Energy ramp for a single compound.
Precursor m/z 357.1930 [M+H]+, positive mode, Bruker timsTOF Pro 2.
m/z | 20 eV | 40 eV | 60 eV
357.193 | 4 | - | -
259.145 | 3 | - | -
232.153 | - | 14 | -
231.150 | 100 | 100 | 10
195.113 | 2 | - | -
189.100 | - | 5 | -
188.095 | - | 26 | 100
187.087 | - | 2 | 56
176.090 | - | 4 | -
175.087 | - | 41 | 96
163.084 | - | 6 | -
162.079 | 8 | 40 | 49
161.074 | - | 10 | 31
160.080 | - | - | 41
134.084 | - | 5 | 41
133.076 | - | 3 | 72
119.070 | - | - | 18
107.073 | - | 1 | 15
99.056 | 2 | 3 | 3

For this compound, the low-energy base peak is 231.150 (C14H19N2O+) and the high-energy base peak is 188.095 (C11H12N2O+).
Major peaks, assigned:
231.150 C14H19N2O+, 188.095 C11H12N2O+, 187.087 C11H11N2O+, 175.087 C10H11N2O+, 162.079 C9H10N2O+, 134.084 C8H10N2+, 133.076 C8H9N2+, 107.073 C7H9N+
Empirical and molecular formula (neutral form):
C19H24N4O3
Tentative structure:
CCCCC(Nc1ccc2c(c1)CCC(=O)N2)C(=O)Nc1cc(C)on1
